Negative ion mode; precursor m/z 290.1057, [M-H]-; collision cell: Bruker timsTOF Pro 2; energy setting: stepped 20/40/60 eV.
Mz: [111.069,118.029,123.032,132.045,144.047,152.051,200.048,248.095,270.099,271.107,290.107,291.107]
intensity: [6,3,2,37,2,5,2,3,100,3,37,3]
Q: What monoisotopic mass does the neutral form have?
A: 291.1132
Q: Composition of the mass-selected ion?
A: C13H13FN5O2-
Q: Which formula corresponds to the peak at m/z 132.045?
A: C8H6NO-
Q: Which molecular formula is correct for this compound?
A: C13H14FN5O2
Q: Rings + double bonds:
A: 9
Q: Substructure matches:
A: amide; benzene ring; aryl fluoride
Q: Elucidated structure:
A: CC(=O)Nc1cc(C(=O)Nc2nc(C)nn2C)ccc1F
